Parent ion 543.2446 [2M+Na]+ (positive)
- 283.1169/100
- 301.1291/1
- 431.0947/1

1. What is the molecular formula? C13H16N4O2
2. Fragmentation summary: 283.1169 C13H16N4NaO2+
3. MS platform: Bruker timsTOF Pro 2
4. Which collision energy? 40 eV
5. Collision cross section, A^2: 237.8
